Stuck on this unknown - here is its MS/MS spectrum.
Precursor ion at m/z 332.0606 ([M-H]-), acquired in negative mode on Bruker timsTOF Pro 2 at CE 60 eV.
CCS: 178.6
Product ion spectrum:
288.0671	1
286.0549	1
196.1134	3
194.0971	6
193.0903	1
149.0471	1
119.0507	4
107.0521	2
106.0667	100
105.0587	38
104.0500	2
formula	C16H15NO5S
smiles	Cc1cc(NS(=O)(=O)c2ccc3c(c2)COC3)ccc1C(=O)O
name	4-(1,3-dihydro-2-benzofuran-5-sulfonamido)-2-methylbenzoic acid
